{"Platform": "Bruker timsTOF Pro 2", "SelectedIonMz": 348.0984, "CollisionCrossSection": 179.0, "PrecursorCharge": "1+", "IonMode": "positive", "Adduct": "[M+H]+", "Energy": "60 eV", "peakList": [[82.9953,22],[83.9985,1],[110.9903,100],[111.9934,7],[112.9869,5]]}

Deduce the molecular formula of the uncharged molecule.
C17H15F2N3OS
So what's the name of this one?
3,5-difluoro-4-[4-(thiophene-3-carbonyl)-1,4-diazepan-1-yl]benzonitrile
Proposed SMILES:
N#Cc1cc(F)c(N2CCCN(C(=O)c3ccsc3)CC2)c(F)c1
